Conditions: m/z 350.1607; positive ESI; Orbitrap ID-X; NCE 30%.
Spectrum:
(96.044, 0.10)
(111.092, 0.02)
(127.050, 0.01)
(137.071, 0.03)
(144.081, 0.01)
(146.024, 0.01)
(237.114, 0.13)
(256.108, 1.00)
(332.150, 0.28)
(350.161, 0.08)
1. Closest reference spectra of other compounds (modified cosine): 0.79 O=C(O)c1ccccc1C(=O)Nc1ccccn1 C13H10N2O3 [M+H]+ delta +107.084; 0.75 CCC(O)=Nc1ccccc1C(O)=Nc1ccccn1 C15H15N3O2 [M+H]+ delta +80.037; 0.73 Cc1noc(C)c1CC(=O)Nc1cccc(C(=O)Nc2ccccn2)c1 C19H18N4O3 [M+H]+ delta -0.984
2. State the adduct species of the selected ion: [M+H]+
3. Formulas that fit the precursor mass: C15H24FNO7 (-0.7 ppm), C14H20ClN9 (+1.2 ppm), C19H19N5O2 (-1.3 ppm), C11H21ClFN9O (-2.1 ppm), C18H23NO6 (+2.5 ppm); 27 CHNOPSFCl formulas within 5 ppm
4. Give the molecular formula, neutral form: C19H19N5O2
5. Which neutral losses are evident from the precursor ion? H2O (water) to 332.150
6. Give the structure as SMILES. CCn1nc(C)cc1C(=O)Nc1cccc(C(=O)Nc2ccccn2)c1
